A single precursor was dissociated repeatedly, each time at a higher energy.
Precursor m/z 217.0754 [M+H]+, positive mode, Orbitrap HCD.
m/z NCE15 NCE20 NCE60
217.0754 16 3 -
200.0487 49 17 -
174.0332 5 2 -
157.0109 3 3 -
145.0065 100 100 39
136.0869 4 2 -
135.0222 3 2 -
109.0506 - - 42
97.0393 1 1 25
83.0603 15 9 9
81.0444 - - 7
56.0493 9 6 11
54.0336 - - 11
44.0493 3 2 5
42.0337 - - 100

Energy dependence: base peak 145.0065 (C4H5N2O2S+) at low CE -> 42.0337 (C2H4N+) at high CE.
{"fragments": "200.0487 C7H10N3O2S+; 145.0065 C4H5N2O2S+; 83.0603 C4H7N2+; 56.0493 C3H6N+; 54.0336 C3H4N+; 42.0337 C2H4N+", "formula": "C7H12N4O2S", "smiles": "Cn1cc(S(=O)(=O)N2CC(N)C2)cn1"}
